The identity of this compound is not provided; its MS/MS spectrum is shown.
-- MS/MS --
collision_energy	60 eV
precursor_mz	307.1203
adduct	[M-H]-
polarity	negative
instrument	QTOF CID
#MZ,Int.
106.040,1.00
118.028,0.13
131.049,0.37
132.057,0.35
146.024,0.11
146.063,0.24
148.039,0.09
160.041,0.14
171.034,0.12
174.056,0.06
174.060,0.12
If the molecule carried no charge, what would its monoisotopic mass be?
308.1273
Which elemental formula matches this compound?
C17H16N4O2
Rings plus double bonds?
12
What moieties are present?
amide; phenol; benzene ring; pyridine; pyrazole
Any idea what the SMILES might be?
n1cc(C(=O)N2CCCc3cccc(O)c32)cc2c(C)[nH]nc12
